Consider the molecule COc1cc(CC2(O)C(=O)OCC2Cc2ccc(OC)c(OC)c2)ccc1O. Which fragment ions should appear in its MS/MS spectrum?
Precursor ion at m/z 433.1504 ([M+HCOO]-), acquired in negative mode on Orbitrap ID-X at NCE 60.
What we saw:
strong (>30%): 99.0081 [C4H3O3-]
medium (5-30%): 193.0860 [C11H13O3-] 136.0522 [C8H8O2-] 122.0366 [C7H6O2-] 121.0288 [C7H5O2-] 71.0132 [C3H3O2-] 44.9977 [CHO2-]
weak (<5%): 55.0184 [C3H3O-]
